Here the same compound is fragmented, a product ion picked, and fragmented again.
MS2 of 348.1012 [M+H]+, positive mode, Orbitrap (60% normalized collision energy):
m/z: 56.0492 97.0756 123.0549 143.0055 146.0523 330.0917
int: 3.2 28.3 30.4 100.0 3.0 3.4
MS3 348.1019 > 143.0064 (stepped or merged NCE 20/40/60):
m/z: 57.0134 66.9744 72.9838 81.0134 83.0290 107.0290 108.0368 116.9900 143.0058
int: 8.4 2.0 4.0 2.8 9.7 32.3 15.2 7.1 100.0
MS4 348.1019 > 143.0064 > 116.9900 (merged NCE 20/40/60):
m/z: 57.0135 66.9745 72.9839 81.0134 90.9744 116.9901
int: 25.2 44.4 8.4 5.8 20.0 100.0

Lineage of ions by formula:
C16H16ClFN5O+ -(C9H11N5O)-> C7H5ClF+ -(C2H2)-> C5H3ClF+
Q: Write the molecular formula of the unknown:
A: C16H15ClFN5O
Q: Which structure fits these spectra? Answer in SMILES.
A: Cc1nn(C)cc1C(=O)Nc1ccn(Cc2c(F)cccc2Cl)n1
